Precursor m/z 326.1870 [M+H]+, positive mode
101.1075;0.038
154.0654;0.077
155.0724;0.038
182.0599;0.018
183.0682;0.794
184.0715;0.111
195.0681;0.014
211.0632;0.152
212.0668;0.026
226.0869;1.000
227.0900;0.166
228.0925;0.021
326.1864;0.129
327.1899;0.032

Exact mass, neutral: 325.1790
Formula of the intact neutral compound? C19H23N3O2
Main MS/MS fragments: 226.0869 C14H12NO2+, 211.0632 C13H9NO2+, 183.0682 C12H9NO+
What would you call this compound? 2-[(4-methoxyphenyl)amino]-N-methyl-N-(pyrrolidin-3-yl)benzamide
Canonical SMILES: N(c1ccc(OC)cc1)c1ccccc1C(=O)N(C)C1CCNC1
Which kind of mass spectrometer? Bruker timsTOF Pro 2
Which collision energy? 20/40/60 eV combined
Collision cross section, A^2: 175.0
